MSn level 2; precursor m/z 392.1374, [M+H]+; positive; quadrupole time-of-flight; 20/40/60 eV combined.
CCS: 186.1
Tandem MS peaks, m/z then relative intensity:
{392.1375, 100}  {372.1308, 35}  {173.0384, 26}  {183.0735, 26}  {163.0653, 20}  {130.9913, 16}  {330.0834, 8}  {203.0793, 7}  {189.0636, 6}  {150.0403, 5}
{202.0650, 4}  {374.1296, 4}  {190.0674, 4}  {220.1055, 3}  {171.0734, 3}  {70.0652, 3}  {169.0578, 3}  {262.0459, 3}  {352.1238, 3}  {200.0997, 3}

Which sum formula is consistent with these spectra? C15H20F3N5O2S
What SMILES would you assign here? N(CC1CCc2nc(C(F)(F)F)cn2C1)S(=O)(=O)c1cn(C(C)C)cn1
